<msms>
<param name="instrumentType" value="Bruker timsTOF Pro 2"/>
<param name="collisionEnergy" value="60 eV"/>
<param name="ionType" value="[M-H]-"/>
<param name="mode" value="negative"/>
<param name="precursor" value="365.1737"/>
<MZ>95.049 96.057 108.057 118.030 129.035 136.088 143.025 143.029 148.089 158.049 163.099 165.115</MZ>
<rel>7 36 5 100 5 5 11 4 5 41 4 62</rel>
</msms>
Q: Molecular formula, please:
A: C19H22N6O2
Q: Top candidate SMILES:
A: COc1ccc(-c2cc(C(=O)N3CCCC(c4n[nH]c(C)n4)C3)[nH]n2)cc1
